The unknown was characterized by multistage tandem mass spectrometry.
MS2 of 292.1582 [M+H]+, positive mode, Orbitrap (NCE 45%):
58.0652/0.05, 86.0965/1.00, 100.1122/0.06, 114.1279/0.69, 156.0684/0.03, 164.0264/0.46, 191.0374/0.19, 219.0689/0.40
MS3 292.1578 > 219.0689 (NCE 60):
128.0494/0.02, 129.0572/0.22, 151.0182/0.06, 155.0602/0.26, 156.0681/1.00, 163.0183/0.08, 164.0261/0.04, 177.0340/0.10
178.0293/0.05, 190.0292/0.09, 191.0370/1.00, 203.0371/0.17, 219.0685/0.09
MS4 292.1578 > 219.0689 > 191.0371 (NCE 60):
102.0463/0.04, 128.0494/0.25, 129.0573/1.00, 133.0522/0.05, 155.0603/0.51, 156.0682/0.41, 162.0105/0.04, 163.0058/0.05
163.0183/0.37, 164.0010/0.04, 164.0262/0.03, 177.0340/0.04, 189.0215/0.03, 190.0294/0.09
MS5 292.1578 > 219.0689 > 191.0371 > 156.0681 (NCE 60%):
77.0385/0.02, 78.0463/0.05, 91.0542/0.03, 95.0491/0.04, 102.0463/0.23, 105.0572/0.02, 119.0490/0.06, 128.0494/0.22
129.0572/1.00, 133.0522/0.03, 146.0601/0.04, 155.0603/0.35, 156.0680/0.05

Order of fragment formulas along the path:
C16H23ClN3+ -(C4H11N)-> C12H12ClN2+ -(C2H4)-> C10H8ClN2+ -(Cl)-> C10H8N2+
formula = C16H22ClN3
name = AQ-13 free base
smiles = CCN(CC)CCCNc1ccnc2cc(Cl)ccc12
